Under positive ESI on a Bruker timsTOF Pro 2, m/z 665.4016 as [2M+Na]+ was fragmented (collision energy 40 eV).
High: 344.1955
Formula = C17H27N3O3
Fragments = 344.1955 C17H27N3NaO3+
